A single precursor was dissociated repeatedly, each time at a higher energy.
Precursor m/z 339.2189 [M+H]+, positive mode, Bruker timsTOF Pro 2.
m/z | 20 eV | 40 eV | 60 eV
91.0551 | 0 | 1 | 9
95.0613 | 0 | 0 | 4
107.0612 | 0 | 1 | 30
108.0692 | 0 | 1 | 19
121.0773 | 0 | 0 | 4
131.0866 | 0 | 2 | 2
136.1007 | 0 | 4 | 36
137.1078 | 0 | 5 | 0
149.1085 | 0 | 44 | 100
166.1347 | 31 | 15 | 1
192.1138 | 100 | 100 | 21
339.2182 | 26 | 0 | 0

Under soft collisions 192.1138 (C10H14N3O+) leads; under hard collisions 149.1085 (C9H13N2+) leads.
Formula: C20H26N4O
Smiles: c1ccccc1C1CC1CNC(=O)NCCc1cn2c(n1)CCCC2
